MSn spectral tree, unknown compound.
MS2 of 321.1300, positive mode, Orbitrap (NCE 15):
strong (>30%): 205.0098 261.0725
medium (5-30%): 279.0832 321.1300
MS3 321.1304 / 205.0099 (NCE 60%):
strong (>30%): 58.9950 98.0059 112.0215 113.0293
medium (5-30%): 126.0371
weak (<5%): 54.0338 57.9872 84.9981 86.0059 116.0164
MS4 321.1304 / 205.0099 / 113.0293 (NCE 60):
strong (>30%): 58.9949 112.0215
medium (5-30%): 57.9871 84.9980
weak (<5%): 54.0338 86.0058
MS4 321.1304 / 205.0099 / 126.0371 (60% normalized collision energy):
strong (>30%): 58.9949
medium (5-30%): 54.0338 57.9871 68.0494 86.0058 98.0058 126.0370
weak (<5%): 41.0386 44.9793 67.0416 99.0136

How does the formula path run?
C13H25N2O3S2+, minus C7H16O gives C6H9N2O2S2+, minus CH2NO2S gives C5H7NS+
C13H25N2O3S2+, minus C7H16O gives C6H9N2O2S2+, minus HNO2S gives C6H8NS+
ADDUCT: [M+H]+
FORMULA: C13H24N2O3S2
SMILES: CC(C)OC(C)(C)CS(=O)(=O)NCC(C)c1nccs1
